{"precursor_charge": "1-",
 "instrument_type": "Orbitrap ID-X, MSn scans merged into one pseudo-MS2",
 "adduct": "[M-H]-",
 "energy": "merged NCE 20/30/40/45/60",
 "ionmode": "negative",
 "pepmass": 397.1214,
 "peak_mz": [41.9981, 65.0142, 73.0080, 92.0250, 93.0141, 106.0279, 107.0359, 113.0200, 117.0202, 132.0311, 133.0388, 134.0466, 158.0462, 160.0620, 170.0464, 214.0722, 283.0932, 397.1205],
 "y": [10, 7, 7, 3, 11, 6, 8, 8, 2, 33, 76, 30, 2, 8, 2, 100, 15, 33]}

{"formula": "C19H16F2N6O2", "fragments": "214.0722 C10H8N5O-; 133.0388 C5H3N5-; 132.0311 C5H2N5-", "groups": "amide, benzene ring, furan, pyrazole, pyrimidine, aryl fluoride", "smiles": "C(=O)(NCCn1ncc2c(NCc3ccco3)ncnc21)c1ccc(F)cc1F"}
